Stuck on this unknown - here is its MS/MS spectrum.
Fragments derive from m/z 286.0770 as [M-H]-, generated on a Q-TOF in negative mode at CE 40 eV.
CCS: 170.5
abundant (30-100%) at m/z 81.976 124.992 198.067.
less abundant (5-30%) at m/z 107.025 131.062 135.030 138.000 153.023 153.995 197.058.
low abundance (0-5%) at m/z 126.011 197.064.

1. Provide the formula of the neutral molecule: C13H13N5OS
2. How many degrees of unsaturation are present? 10
3. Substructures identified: thioether; benzene ring; pyrazole
4. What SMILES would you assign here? CSc1n[nH]c(N)c1-c1nc(-c2ccc(C)cc2)no1
